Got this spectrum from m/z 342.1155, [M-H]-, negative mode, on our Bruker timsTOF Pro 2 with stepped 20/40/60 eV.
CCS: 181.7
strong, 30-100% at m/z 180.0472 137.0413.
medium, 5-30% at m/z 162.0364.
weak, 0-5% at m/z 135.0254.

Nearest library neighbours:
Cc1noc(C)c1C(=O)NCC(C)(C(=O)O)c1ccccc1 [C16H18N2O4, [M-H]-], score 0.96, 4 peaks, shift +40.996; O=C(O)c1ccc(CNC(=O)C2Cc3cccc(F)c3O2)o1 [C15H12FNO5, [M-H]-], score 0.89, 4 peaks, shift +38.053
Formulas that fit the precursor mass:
C12H24ClFN3O3P (0.0 ppm), C19H18FNO4 (+2.3 ppm), C10H17F4N7S (+7.4 ppm); 65 CHNOPSFCl formulas within 10 ppm
What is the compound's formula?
C19H18FNO4
Suggested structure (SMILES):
CC(CNC(=O)C1Cc2cc(F)ccc2O1)(C(=O)O)c1ccccc1
Exam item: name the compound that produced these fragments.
3-[(5-fluoro-2,3-dihydro-1-benzofuran-2-yl)formamido]-2-methyl-2-phenylpropanoic acid
